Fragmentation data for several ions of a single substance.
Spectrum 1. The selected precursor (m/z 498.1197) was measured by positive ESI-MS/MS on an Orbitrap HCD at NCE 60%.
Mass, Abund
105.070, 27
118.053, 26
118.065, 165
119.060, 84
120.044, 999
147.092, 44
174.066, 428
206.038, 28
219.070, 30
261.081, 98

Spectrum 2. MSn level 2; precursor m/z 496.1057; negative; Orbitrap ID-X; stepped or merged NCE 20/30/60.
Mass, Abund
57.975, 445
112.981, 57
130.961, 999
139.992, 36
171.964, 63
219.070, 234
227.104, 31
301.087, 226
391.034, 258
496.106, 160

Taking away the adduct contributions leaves 497.1124 from 498.1197 as [M+H]+, 497.1130 from 496.1057 as [M-H]-.
Formula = C22H23N7OS3
Fragments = from the [M-H]- precursor, 391.034 C14H13N7OS3-, 219.070 C10H11N4S-, 171.964 C4H2N3OS2-, 130.961 C2HN3S2-, 57.975 CNS-
Smiles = CCn1c(SCC(=O)Nc2nnc(SCc3cccc(C)c3)s2)nnc1-c1ccc(N)cc1
